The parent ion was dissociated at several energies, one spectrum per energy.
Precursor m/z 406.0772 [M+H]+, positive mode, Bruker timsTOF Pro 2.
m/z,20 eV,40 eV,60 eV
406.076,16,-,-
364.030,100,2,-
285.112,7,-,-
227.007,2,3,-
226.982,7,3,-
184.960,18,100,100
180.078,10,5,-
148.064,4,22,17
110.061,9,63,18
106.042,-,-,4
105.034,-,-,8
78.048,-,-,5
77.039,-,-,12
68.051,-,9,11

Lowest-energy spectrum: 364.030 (C15H15BrN3O3+) on top. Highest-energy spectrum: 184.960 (C7H6BrO+) on top.
Interpreted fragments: 364.030 C15H15BrN3O3+; 184.960 C7H6BrO+; 180.078 C8H10N3O2+; 110.061 C6H8NO+; 77.039 C6H5+; 68.051 C4H6N+
From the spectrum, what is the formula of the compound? C18H20BrN3O3
Identify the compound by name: 3-{[3-bromo-4-(propan-2-yloxy)phenyl]methyl}-5-[(3,5-dimethyl-1,2-oxazol-4-yl)methyl]-1,2,4-oxadiazole
Report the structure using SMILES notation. Cc1noc(C)c1Cc1nc(Cc2ccc(OC(C)C)c(Br)c2)no1
